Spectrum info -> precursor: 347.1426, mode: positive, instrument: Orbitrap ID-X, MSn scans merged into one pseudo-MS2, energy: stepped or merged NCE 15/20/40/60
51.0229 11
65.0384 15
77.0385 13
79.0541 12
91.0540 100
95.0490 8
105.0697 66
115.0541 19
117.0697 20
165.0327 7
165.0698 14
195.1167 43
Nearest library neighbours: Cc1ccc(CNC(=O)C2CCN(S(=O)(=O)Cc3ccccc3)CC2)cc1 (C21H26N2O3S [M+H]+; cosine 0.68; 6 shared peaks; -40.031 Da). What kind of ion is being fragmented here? [M+H]+. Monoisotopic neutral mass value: 346.1351. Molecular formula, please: C18H22N2O3S. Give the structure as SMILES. Cc1ccc(CNC(=O)CN(Cc2ccccc2)S(C)(=O)=O)cc1.
